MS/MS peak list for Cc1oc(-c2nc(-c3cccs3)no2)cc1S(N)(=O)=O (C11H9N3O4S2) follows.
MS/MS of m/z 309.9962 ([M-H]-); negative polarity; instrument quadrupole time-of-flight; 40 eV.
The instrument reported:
[79.9811,100] [H2NO2S-]
[92.9989,4]
[117.0219,4]
[117.0457,2]
[119.0248,7] [C6H3N2O-]
[176.0184,9]
[201.0131,2] [C10H5N2OS-]
[231.0222,3] [C11H7N2O2S-]
